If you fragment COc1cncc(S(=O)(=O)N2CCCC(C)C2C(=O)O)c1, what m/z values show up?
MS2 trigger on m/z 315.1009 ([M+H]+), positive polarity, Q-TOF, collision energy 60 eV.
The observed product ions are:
79.043 [127] "C5H5N+", 80.051 [139] "C5H6N+", 95.037 [116] "C5H5NO+", 96.082 [119] "C6H10N+", 98.097 [136] "C6H12N+", 108.045 [142] "C6H6NO+", 109.053 [1000] "C6H7NO+"
